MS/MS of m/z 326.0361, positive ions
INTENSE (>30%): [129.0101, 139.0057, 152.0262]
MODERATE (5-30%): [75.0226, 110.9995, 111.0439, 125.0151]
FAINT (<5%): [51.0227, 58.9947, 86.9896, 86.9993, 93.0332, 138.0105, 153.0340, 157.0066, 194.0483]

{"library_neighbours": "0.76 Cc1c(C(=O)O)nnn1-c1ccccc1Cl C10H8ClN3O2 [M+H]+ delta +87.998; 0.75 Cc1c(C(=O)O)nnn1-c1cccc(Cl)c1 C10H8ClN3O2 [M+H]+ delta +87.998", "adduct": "[M+H]+", "formula": "C13H12ClN3O3S", "smiles": "CC(=NNC1=NC(=O)C(CC(=O)O)S1)c1ccc(Cl)cc1", "instrument": "Orbitrap ID-X", "collision_energy": "NCE 60"}
